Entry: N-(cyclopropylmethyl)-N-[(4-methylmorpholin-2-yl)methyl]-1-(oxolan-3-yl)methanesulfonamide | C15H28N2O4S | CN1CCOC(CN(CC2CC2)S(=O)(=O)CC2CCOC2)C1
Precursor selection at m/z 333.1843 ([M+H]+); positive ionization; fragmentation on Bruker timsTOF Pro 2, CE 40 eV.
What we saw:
|Peak|mass|intensity [%]|
|-----|-----|-----|
|1|333.186|15|
|2|281.134|9|
|3|279.138|98|
|4|178.053|8|
|5|168.139|10|
|6|149.027|24|
|7|114.092|100|
|8|112.076|39|
|9|110.097|8|
|10|102.092|22|
|11|100.076|35|
|12|98.096|9|
|13|96.081|19|
|14|88.076|33|
|15|86.096|8|
|16|84.081|10|
|17|83.049|34|
|18|82.066|19|
|19|72.081|15|
|20|70.065|14|
CCS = 180.8
